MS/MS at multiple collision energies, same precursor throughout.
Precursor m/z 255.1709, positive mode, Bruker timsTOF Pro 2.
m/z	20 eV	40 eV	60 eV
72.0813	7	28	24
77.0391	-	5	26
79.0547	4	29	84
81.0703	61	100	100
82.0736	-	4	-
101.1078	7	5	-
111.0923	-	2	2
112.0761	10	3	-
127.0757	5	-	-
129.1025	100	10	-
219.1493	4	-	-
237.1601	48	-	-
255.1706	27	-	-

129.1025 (C6H13N2O+) is most intense at low collision energy but is overtaken by 81.0703 (C6H9+) at high collision energy.
adduct: [M+H]+
fragments: 237.1601 C13H21N2O2+; 129.1025 C6H13N2O+; 112.0761 C6H10NO+; 81.0703 C6H9+; 79.0547 C6H7+; 77.0391 C6H5+; 72.0813 C4H10N+
formula: C13H22N2O3
smiles: C1CC(O)CCC1C(=O)NC1C(=O)NCC1(C)C
